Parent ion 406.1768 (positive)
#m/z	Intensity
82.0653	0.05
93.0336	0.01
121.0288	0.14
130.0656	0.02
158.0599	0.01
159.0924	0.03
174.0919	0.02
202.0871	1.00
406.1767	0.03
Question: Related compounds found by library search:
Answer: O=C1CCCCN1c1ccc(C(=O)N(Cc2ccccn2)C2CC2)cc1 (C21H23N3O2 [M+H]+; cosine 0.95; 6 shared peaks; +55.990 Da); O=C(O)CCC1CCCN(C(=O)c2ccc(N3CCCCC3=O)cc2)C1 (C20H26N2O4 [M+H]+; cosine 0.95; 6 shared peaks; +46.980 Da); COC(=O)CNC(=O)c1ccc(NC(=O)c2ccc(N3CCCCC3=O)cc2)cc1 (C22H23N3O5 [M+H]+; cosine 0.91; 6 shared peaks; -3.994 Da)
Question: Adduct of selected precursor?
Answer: [M+H]+
Question: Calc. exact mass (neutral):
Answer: 405.1689
Question: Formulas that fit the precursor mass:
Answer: C23H23N3O4 (+1.6 ppm), C13H24ClF4N7O (+7.0 ppm), C20H33ClFNS2 (-7.8 ppm), C19H25FN5O2P (-8.6 ppm); 121 CHNOPSFCl formulas within 10 ppm
Question: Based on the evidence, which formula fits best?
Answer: C23H23N3O4
Question: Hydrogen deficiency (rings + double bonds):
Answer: 14
Question: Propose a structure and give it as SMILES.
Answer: O=C(NC(Cc1c[nH]c2ccccc12)C(=O)O)c1ccc(N2CCCCC2=O)cc1
Question: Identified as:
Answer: (2S)-3-(1H-indol-3-yl)-2-{[4-(2-oxopiperidin-1-yl)phenyl]formamido}propanoic acid
Question: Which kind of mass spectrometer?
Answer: Bruker timsTOF Pro 2
Question: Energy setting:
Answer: stepped 20/40/60 eV
Question: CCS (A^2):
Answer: 198.1
